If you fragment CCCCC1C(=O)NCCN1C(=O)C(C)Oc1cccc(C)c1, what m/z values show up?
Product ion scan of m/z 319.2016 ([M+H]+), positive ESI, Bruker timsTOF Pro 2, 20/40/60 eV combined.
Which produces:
319.2028=0.37
291.2071=0.54
206.1172=0.80
183.1487=0.14
183.1128=0.13
157.1336=0.59
155.1179=0.48
135.0808=1.00
127.0878=0.10
113.0719=0.21
112.1118=0.07
99.0681=0.46
99.0560=0.53
98.0604=0.32
91.0544=0.45
86.0973=0.09
71.0609=0.19
